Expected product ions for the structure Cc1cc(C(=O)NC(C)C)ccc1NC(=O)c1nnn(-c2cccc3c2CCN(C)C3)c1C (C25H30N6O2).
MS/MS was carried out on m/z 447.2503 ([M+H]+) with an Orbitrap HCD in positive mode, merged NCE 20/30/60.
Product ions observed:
133.0759 28
144.0805 100
156.0805 25
157.0882 21
158.0963 44
175.1231 19
184.0757 44
185.1073 53
187.1230 25
201.1386 32
225.1025 27
227.1183 30
360.1712 38
388.1776 28
419.2443 27
447.2506 35
